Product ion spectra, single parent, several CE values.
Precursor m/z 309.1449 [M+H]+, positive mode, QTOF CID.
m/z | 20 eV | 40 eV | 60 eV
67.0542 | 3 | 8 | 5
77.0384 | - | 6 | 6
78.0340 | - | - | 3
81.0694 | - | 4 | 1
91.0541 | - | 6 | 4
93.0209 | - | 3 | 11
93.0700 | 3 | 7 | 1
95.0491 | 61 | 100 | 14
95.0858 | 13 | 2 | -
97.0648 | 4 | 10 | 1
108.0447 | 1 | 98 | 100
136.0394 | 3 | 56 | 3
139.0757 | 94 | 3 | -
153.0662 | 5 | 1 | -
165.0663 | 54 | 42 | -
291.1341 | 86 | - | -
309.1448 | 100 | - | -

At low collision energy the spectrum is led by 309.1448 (C15H21N2O5+); at high energy, 108.0447 (C6H6NO+) takes over.
So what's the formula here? C15H20N2O5
Name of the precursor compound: 3-[(4-methoxypyridin-2-yl)formamido]-2-(oxan-4-yl)propanoic acid
Output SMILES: COc1ccnc(C(=O)NCC(C(=O)O)C2CCOCC2)c1
